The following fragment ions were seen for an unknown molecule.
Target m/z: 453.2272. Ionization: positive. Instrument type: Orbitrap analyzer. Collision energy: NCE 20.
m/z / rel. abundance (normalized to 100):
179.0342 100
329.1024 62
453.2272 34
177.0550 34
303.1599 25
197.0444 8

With [M+H]+ as the ion type, we get M = 453.2272 - 1.0073 = 452.2199.
Filtering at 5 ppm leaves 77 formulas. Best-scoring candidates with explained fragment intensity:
C27H32O6 +0.1 ppm, 100%
C15H33ClN10O2S +0.5 ppm, 100%
C25H34F2O3S +0.6 ppm, 100%
C22H33ClN4O4 +2.0 ppm, 100%
C21H33N4O5P +2.4 ppm, 100%
Coverage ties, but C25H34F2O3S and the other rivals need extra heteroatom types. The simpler C27H32O6 is right (+0.1 ppm; RDBE 12).
Breaking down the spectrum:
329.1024 C18H17O6+, loss of C9H16
303.1599 C18H23O4+, loss of C9H10O2
179.0342 C9H7O4+, loss of C18H26O2
177.0550 C10H9O3+, loss of C17H24O3
These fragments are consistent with (2S)-2'-methoxykurarinone, C27H32O6 (C=C(C)C(CC=C(C)C)Cc1c(O)cc(OC)c2c1OC(c1ccc(O)cc1OC)CC2=O).
Taxonomic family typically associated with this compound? Fabaceae
